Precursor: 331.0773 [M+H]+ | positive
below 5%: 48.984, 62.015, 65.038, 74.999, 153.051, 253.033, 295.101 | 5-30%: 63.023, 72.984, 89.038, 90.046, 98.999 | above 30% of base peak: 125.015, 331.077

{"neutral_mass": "330.0706", "formula": "C16H15ClN4S", "fragments": "125.015 C7H6Cl+; 90.046 C7H6+; 89.038 C7H5+", "diagnostic_ions": "125.015 = chlorobenzyl", "smiles": "Cc1cc(C)n(-c2nccnc2SCc2ccc(Cl)cc2)n1", "name": "2-{[(4-chlorophenyl)methyl]sulfanyl}-3-(3,5-dimethyl-1H-pyrazol-1-yl)pyrazine", "instrument": "Orbitrap ID-X, MSn scans merged into one pseudo-MS2", "collision_energy": "NCE 20/30/40/60 merged"}
